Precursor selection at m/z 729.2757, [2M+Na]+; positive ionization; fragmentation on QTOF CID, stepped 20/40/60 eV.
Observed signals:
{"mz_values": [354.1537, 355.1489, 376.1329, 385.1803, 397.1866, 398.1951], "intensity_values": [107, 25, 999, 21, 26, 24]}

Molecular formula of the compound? C21H20FNO3
Annotated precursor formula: C42H40F2N2NaO6+
